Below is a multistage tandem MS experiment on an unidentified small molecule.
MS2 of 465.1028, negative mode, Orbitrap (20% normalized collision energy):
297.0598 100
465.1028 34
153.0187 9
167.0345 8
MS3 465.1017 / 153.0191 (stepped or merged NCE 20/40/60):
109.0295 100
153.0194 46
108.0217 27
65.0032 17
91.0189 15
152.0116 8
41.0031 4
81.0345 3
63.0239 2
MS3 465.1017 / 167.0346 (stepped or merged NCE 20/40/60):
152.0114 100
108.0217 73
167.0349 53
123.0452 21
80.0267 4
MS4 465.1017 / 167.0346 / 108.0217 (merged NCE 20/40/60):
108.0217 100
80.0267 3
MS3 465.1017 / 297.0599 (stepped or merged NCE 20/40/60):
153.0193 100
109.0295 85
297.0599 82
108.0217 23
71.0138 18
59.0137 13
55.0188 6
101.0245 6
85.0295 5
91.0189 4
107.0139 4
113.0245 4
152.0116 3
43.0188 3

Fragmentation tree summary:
C21H21O12-, minus C14H16O8 gives C7H5O4-
C21H21O12-, minus C13H14O8 gives C8H7O4-, minus C2H3O2 gives C6H4O2-
C21H21O12-, minus C8H8O4 gives C13H13O8-
1. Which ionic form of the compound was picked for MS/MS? [M-H]-
2. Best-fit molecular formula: C21H22O12
3. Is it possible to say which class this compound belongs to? Phenylpropanoids and polyketides > Tannins > Hydrolyzable tannins
4. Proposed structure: COc1cc(C(=O)O)ccc1OC1OC(COC(=O)c2ccc(O)c(O)c2)C(O)C(O)C1O
